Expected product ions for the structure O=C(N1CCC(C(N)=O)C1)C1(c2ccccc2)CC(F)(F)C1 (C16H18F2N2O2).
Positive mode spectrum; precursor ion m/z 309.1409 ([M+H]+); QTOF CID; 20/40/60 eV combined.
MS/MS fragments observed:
mz,intensity
167.0673,100
147.0609,88
103.0546,47
309.1419,42
146.0528,25
127.0545,24
289.1356,15
77.0385,8
292.1148,7
98.0604,6
115.0874,6
175.0560,5
CCS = 164.9
